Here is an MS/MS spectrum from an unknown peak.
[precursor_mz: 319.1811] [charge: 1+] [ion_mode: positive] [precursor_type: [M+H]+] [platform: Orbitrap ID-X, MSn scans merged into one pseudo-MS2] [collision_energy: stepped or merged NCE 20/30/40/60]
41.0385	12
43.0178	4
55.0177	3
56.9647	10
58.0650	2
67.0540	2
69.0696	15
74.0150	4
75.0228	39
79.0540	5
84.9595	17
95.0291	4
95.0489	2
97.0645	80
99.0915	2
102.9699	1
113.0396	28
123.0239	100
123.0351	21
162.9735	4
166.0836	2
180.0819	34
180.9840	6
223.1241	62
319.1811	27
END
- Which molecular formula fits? C18H23FN2O2
- Give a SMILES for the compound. CC1(C)CC1C(=O)N1CCCN(C(=O)c2ccc(F)cc2)CC1
